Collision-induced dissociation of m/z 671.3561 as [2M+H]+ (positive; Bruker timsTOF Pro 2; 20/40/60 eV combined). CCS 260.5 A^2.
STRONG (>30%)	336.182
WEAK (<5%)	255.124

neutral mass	335.1746
formula	C19H21N5O
fragments	336.182 C19H22N5O+, 255.124 C14H15N4O+
rdbe	12
smiles	Cn1cccc1C(=O)Nc1cccc(-c2nnc3n2CCCCC3)c1
